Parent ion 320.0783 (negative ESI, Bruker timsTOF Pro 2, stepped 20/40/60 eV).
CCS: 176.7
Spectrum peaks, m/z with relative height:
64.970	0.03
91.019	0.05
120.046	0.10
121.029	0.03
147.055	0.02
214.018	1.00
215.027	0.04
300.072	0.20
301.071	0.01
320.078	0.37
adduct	[M-H]-
formula	C13H17F2NO4S
smiles	CC(CC(F)F)CS(=O)(=O)NCc1ccc2c(c1)OCO2
